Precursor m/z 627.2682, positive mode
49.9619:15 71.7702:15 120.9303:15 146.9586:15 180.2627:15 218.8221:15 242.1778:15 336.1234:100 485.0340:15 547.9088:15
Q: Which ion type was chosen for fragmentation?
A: [2M+H]+
Q: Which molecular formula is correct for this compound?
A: C18H19NO4
Q: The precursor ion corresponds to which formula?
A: C36H39N2O8+
Q: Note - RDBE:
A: 10
Q: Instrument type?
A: Bruker timsTOF Pro 2
Q: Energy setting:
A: 40 eV
Q: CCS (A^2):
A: 229.9
